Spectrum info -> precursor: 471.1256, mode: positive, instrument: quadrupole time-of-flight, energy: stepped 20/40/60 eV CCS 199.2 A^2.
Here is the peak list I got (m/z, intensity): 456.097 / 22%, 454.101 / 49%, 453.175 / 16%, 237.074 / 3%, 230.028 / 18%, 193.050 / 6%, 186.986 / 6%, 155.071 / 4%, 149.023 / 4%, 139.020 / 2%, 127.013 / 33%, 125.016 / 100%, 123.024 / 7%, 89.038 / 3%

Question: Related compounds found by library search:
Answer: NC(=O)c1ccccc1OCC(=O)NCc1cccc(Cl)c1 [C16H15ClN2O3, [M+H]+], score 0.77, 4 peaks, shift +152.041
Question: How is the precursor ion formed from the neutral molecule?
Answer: [M+NH4]+
Question: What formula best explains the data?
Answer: C20H21ClFN3O4S
Question: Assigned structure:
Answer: CCNS(=O)(=O)c1ccc(F)c(C(=O)N2CCN(Cc3cccc(Cl)c3)C(=O)C2)c1
